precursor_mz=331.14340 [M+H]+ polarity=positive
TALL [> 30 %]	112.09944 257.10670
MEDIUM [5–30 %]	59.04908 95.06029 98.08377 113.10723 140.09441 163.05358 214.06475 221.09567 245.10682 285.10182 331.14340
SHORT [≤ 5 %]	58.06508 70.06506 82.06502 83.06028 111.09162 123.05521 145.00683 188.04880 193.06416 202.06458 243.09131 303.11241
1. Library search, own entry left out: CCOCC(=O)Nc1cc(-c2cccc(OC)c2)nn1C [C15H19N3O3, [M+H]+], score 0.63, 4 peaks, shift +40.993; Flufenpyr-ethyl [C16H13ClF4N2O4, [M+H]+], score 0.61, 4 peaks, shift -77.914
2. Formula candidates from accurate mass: C13H22N4O4S (-0.2 ppm), C18H22ClF3 (-0.3 ppm), C8H23ClN8O2S (+2.4 ppm), C13H20ClFN6O (-3.0 ppm), C10H23FN4O5S (-3.6 ppm); 28 CHNOPSFCl formulas within 5 ppm
3. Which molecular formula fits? C13H22N4O4S
4. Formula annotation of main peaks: 257.10670 C10H17N4O2S+; 245.10682 C9H17N4O2S+; 221.09567 C8H17N2O3S+; 163.05358 C5H11N2O2S+; 140.09441 C7H12N2O+; 112.09944 C6H12N2+; 98.08377 C5H10N2+; 59.04908 C3H7O+
5. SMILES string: CCOCC(=O)N1CCCN(S(=O)(=O)c2cnn(C)c2)CC1
6. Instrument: Orbitrap ID-X
7. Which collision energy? NCE 30
